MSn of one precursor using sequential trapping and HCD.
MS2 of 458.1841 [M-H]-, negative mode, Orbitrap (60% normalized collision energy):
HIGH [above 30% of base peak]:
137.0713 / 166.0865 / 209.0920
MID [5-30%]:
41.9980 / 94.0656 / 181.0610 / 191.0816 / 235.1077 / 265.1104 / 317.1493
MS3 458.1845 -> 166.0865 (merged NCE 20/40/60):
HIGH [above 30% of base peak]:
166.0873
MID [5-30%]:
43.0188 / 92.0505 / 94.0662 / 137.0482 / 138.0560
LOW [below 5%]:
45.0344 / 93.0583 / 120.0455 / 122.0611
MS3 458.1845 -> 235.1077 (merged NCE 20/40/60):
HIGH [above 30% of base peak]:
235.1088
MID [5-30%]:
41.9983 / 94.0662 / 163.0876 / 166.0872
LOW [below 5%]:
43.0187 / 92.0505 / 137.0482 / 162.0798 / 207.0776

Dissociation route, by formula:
C24H29ClN3O4- -(C15H17ClN2O2)-> C9H12NO2-
C24H29ClN3O4- -(C12H14ClNO)-> C12H15N2O3-
1. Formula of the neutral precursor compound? C24H30ClN3O4
2. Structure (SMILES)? CCOC(=O)c1c(C)[nH]c(C(=O)N2CCC(CC(=O)NCc3ccccc3Cl)CC2)c1C
